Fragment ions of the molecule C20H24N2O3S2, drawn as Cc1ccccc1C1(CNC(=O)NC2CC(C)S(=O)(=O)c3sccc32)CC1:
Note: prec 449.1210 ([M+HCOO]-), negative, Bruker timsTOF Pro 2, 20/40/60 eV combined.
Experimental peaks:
82.9963 194 C4H3S-
152.0541 330 C8H10NS-
339.1535 153 C20H23N2OS-
403.1151 999 C20H23N2O3S2-
449.1203 80
